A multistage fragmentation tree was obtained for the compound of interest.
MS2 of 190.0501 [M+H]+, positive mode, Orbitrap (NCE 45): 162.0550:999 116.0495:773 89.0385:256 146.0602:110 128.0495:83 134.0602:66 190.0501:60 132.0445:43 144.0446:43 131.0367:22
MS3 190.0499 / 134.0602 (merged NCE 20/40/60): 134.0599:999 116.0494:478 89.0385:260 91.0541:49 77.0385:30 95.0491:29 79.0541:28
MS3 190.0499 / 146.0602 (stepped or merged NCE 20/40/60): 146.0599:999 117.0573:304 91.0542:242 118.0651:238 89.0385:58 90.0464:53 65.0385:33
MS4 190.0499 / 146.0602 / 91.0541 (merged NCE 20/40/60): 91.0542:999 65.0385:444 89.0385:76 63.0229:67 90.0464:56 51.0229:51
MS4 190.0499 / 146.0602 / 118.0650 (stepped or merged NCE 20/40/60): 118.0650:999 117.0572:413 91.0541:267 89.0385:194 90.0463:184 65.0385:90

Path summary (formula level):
C10H8NO3+, minus C2O2 gives C8H8NO+
C10H8NO3+, minus CO2 gives C9H8NO+, minus C2HNO gives C7H7+
C10H8NO3+, minus CO2 gives C9H8NO+, minus CO gives C8H8N+
1. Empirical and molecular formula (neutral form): C10H7NO3
2. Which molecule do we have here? 4-hydroxyisoquinoline-3-carboxylic acid
3. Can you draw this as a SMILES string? O=C(O)c1ncc2ccccc2c1O
